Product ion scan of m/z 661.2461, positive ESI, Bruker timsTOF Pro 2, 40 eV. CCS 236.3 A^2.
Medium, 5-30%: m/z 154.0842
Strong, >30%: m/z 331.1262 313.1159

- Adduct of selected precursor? [2M+H]+
- Which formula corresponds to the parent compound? C15H17F3N2O3
- Assign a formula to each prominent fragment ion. 331.1262 C15H18F3N2O3+; 313.1159 C15H16F3N2O2+; 154.0842 C6H11F3N+
- Anyone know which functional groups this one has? carboxylic acid, urea, benzene ring, pyrrolidine, trifluoromethyl
- Identify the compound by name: 3-({[3-methyl-3-(trifluoromethyl)pyrrolidine-1-carbonyl]amino}methyl)benzoic acid
- Canonical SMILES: C(NC(=O)N1CCC(C)(C(F)(F)F)C1)c1cccc(C(=O)O)c1
